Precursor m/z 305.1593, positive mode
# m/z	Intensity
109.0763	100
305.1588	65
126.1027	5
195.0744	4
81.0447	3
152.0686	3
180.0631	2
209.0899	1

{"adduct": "[M+H]+", "formula": "C13H19F3N4O", "fragments": "195.0744 C7H10F3N2O+, 126.1027 C6H12N3+, 109.0763 C6H9N2+, 81.0447 C4H5N2+", "smiles": "CCn1ccc(CNC(=O)C2CCN(CC(F)(F)F)C2)n1", "name": "N-[(1-ethyl-1H-pyrazol-3-yl)methyl]-1-(2,2,2-trifluoroethyl)pyrrolidine-3-carboxamide", "instrument": "Bruker timsTOF Pro 2", "collision_energy": "20 eV", "ccs": "166.4"}
